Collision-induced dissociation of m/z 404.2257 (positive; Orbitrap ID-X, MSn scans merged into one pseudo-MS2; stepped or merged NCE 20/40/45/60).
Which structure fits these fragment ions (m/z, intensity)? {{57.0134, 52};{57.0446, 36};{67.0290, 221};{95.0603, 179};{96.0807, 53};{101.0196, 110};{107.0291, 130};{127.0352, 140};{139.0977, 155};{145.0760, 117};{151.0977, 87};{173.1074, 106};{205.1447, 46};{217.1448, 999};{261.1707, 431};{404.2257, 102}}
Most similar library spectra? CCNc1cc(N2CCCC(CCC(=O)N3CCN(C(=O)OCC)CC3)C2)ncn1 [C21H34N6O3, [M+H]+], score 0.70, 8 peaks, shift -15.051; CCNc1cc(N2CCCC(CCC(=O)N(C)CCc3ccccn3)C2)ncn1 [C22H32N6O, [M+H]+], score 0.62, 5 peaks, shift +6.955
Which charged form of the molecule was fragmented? [M+H]+
Write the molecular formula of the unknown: C21H27F2N5O
What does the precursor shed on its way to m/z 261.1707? C7H7F2N
Translate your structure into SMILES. CCNc1cc(N2CCCC(CCC(=O)NCc3cc(F)cc(F)c3)C2)ncn1
